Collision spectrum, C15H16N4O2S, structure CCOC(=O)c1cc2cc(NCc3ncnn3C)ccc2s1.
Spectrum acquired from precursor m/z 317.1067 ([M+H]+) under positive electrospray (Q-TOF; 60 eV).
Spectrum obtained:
strong (>30%): 84.056 134.019 206.027
medium (5-30%): 89.039 91.054 117.058 118.065 121.011 122.018 133.011 148.022 149.006 149.029 160.022 161.006 162.037 176.017 178.009 188.017 193.020
Collision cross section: 182.6
